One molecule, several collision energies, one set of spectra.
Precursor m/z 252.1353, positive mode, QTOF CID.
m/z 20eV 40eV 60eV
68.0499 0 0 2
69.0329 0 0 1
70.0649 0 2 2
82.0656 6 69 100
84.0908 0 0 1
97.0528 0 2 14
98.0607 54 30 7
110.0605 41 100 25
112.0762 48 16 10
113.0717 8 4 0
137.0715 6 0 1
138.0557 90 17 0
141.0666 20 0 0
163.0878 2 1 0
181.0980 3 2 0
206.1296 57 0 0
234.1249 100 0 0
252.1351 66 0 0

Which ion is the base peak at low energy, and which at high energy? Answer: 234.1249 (C12H16N3O2+) and 82.0656 (C5H8N+), respectively.
adduct	[M+H]+
formula	C12H17N3O3
name	2-ethyl-4-methyl-N-(1-methyl-2-oxopyrrolidin-3-yl)-1,3-oxazole-5-carboxamide
smiles	CCc1nc(C)c(C(=O)NC2CCN(C)C2=O)o1
